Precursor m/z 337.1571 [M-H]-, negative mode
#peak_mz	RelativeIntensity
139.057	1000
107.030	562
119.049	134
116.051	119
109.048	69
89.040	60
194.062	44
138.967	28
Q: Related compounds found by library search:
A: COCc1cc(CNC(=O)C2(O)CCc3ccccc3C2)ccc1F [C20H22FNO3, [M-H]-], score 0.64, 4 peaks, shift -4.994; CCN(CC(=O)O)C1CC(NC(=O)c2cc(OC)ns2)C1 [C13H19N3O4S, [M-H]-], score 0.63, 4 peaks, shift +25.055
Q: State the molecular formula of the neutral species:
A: C17H23FN2O4
Q: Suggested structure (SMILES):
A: COCc1cc(CNC(=O)CN2CCCCC(O)C2=O)ccc1F
Q: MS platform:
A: Bruker timsTOF Pro 2
Q: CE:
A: 60 eV
Q: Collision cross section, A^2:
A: 182.9
